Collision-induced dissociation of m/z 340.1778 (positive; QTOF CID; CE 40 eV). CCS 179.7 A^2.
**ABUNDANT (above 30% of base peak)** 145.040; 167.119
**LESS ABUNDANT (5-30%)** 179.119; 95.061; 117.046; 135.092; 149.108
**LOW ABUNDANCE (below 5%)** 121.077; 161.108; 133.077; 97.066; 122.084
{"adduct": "[M+H]+", "formula": "C18H21N5O2", "smiles": "Cn1nccc1C1OCCCC1CNC(=O)c1cc2cccnc2[nH]1"}
